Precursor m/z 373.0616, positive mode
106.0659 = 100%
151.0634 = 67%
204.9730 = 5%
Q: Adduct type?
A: [M+NH4]+
Q: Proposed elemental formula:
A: C15H14ClNO5S
Q: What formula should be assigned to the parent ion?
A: C15H18ClN2O5S+
Q: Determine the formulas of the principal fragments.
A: 204.9730 C7H6ClO3S+; 106.0659 C7H8N+
Q: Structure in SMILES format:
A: COc1cc(S(=O)(=O)Nc2ccc(CC(=O)O)cc2)ccc1Cl
Q: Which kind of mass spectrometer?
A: Bruker timsTOF Pro 2
Q: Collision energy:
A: 20 eV
Q: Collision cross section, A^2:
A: 186.5
